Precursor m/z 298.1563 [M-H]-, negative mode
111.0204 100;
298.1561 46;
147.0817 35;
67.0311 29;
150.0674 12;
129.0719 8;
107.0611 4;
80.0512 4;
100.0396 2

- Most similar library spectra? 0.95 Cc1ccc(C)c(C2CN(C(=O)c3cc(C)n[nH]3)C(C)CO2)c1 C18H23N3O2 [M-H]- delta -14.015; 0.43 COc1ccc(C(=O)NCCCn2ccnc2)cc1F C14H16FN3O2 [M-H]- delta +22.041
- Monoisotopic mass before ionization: 299.1634
- Possible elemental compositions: C9H23ClFN7O (-0.3 ppm), C17H21N3O2 (+0.7 ppm), C12H24F3N3S (-2.4 ppm), C12H22ClN7 (+3.5 ppm), C12H27FNO4P (-8.7 ppm); 23 CHNOPSFCl formulas within 10 ppm
- Predicted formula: C17H21N3O2
- Which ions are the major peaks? 150.0674 C7H8N3O-, 147.0817 C10H11O-, 67.0311 C3H3N2-
- Which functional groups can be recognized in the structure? amide; benzene ring; morpholine; pyrazole
- Propose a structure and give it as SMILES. Cc1ccc(C)c(C2CN(C(=O)c3cc[nH]n3)C(C)CO2)c1
- Which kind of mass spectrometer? Bruker timsTOF Pro 2
- Energy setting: stepped 20/40/60 eV
- CCS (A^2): 172.9
